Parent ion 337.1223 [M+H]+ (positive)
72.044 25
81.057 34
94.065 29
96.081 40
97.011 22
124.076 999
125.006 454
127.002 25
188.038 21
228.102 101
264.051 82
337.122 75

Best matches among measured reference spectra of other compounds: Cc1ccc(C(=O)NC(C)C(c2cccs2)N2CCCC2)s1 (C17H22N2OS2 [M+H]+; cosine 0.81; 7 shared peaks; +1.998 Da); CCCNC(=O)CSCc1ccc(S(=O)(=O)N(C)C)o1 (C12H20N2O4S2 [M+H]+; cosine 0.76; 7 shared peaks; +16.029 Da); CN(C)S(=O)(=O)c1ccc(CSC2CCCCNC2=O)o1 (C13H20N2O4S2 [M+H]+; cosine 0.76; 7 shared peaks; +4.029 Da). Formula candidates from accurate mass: C12H23ClF2O6 (-0.3 ppm), C16H20N2O4S (+1.9 ppm), C11H20F4N2O3S (+5.8 ppm); 78 CHNOPSFCl formulas within 10 ppm. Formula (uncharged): C16H20N2O4S. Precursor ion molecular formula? C16H21N2O4S+. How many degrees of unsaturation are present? 8. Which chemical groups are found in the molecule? tertiary amine, sulfonamide, benzene ring, furan. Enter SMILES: CN(C)S(=O)(=O)c1ccc(CN2CCOc3ccccc3C2)o1. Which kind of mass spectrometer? Bruker timsTOF Pro 2. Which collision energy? 20/40/60 eV combined. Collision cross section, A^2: 177.2.
